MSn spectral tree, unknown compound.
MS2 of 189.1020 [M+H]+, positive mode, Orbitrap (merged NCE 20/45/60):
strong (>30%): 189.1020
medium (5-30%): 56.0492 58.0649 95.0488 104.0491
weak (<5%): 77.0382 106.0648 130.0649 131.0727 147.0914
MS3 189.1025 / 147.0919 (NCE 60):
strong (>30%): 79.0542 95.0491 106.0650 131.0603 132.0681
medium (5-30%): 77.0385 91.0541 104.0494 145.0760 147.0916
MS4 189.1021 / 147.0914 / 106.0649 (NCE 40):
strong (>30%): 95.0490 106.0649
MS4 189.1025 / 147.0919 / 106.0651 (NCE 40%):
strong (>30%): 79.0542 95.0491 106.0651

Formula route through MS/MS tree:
C11H13N2O+, minus C2H2O gives C9H11N2+, minus C2H3N gives C7H8N+
C11H13N2O+, minus C2H2O gives C9H11N2+, minus C2H3N gives C7H8N+
Formula: C11H12N2O
Class: Organoheterocyclic compounds > Azoles > Pyrazoles
Smiles: c1(=O)cc(C)n(C)n1-c1ccccc1
Name: antipyrine
Main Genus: Homo
